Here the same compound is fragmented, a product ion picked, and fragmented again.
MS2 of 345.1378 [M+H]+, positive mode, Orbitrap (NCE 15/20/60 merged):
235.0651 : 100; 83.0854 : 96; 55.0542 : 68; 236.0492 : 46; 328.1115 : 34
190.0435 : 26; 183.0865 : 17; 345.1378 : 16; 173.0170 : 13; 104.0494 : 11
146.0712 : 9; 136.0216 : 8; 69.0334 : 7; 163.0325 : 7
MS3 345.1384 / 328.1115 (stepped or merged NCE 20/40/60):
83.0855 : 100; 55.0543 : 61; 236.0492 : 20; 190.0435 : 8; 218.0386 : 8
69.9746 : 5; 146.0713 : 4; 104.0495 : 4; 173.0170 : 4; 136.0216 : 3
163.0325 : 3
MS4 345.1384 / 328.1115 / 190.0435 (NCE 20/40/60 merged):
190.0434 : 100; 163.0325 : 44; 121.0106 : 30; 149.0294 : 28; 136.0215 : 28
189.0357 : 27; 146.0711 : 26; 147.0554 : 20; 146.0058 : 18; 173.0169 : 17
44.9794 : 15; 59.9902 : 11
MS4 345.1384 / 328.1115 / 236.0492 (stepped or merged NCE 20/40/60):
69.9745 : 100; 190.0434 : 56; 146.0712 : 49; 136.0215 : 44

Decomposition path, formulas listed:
C17H21N4O2S+, minus H3N gives C17H18N3O2S+, minus C8H10O2 gives C9H8N3S+
C17H21N4O2S+, minus H3N gives C17H18N3O2S+, minus C7H8 gives C10H10N3O2S+
Q: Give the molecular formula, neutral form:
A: C17H20N4O2S
Q: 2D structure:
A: NC(=O)c1nc(Nc2ccccc2)sc1NC(=O)C1CCCCC1
